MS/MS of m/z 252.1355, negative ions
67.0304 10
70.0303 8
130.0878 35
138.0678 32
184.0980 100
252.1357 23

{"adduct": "[M-H]-", "neutral_mass": "253.1426", "candidate_formulas": "C12H19N3O3 (+0.5 ppm), C10H21F2N3S (+1.4 ppm), C7H20ClN7O (+3.9 ppm), C11H24ClNO3 (-6.7 ppm), C10H16FN7 (-9.3 ppm); 8 CHNOPSFCl formulas within 10 ppm", "formula": "C12H19N3O3", "fragments": "184.0980 C9H14NO3-, 138.0678 C6H8N3O-, 130.0878 C6H12NO2-", "smiles": "N(C(=O)CCn1cccn1)C(CCC)CC(=O)O", "name": "(3R)-3-[3-(1H-pyrazol-1-yl)propanamido]hexanoic acid", "instrument": "Bruker timsTOF Pro 2", "collision_energy": "20 eV", "ccs": "162.1"}
